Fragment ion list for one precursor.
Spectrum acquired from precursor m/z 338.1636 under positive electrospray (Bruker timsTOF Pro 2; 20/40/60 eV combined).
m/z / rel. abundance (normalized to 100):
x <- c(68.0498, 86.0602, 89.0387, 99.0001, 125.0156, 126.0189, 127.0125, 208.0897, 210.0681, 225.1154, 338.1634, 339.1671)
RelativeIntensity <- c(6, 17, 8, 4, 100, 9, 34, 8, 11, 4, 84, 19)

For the [M+H]+ case the neutral comes to 338.1636 - 1.0073 = 337.1563 Da.
formula_candidates=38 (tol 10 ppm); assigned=C17H24ClN3O2; error=+1.8 ppm; rdbe=7
Explained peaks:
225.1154 C12H18ClN2+, loss of C5H7NO2
208.0897 C12H15ClN+, loss of C5H10N2O2
125.0156 C7H6Cl+, loss of C10H19N3O2; chlorobenzyl
89.0387 C7H5+, loss of C10H20ClN3O2
86.0602 C4H8NO+, loss of C13H17ClN2O
68.0498 C4H6N+, loss of C13H19ClN2O2
We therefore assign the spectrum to O=C(NC1CCN(Cc2ccc(Cl)cc2)CC1)C1CC(O)CN1, a compound of formula C17H24ClN3O2.
